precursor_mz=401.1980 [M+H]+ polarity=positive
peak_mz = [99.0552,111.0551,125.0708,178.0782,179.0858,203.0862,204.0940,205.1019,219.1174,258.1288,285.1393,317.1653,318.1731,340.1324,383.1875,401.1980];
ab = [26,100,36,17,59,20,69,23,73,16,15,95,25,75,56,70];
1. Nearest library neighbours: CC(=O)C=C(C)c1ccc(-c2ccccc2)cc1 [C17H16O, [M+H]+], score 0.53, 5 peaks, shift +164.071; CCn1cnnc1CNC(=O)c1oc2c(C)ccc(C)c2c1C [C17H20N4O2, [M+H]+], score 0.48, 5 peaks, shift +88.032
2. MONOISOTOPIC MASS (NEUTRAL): 400.1899
3. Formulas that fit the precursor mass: C17H29F4N2O2P (+1.1 ppm), C24H24N4O2 (+2.0 ppm), C15H31Cl2FN6O (-3.3 ppm), C19H30FN2O4P (-5.0 ppm); 48 CHNOPSFCl formulas within 5 ppm
4. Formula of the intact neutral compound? C24H24N4O2
5. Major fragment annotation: 383.1875 C24H23N4O+; 317.1653 C21H21N2O+; 219.1174 C17H15+; 204.0940 C16H12+; 179.0858 C14H11+
6. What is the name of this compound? SHIN1
7. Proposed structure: Cc1[nH]nc2c1C(c1cc(CO)cc(-c3ccccc3)c1)(C(C)C)C(C#N)=C(N)O2
8. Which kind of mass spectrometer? Orbitrap ID-X
9. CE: stepped or merged NCE 20/30/60
